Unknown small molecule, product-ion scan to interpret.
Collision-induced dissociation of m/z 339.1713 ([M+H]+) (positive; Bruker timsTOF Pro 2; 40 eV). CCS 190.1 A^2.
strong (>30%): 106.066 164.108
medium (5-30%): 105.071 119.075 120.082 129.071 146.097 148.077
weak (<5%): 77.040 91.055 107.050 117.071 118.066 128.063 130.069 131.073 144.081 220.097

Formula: C20H22N2O3
Groups: amide, benzene ring, morpholine
Smiles: CC(=O)Nc1ccc(CC(=O)N2CCOC(c3ccccc3)C2)cc1
